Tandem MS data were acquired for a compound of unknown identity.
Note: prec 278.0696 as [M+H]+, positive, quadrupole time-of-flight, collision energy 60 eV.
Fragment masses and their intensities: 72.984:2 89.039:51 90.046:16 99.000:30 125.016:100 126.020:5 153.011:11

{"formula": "C13H12ClN3O2", "groups": "amide; benzene ring; pyrimidine; aryl chloride", "smiles": "Cc1cc(NC(=O)c2cccc(C)c2Cl)nc(=O)[nH]1"}
